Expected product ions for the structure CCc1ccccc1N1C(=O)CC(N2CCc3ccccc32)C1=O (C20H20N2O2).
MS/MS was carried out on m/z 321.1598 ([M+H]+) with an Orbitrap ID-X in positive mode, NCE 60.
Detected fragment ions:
{"data": {"118.065": 46, "119.073": 100, "130.065": 6, "146.096": 5, "172.076": 5}}
